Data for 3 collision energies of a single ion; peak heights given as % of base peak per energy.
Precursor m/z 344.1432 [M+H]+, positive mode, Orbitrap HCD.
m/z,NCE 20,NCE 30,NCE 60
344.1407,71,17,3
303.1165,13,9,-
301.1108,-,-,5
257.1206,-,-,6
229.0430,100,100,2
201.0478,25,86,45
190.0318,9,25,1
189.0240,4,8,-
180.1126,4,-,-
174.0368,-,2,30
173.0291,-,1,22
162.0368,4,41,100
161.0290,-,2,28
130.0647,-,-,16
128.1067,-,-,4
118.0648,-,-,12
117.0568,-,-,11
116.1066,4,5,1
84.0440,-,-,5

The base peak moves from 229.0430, C12H9N2OS+, at the lowest energy to 162.0368, C9H8NS+, at the highest.
FRAGMENTS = 303.1165 C16H19N2O2S+, 229.0430 C12H9N2OS+, 201.0478 C11H9N2S+, 190.0318 C10H8NOS+, 174.0368 C10H8NS+, 173.0291 C10H7NS+, 162.0368 C9H8NS+, 161.0290 C9H7NS+
FORMULA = C18H21N3O2S
SMILES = c1cccc2c1c(SCC#N)cn2CC(=O)N1CC(C)OC(C)C1
